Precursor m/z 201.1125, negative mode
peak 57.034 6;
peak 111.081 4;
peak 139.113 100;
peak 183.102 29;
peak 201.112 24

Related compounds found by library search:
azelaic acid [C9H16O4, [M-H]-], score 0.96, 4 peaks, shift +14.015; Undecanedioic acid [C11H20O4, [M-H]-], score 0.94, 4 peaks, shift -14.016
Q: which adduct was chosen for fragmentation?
[M-H]-
Which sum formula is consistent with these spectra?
C10H18O4
Main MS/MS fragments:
183.102 C10H15O3-; 139.113 C9H15O-; 57.034 C3H5O-
State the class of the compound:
Lipids and lipid-like molecules > Fatty Acyls > Fatty acids and conjugates
Substructures:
carboxylic acid; long alkyl chain
Proposed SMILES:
O=C(O)CCCCCCCCC(=O)O
Known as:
sebacic acid
Which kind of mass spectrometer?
Orbitrap ID-X
CE:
NCE 30%
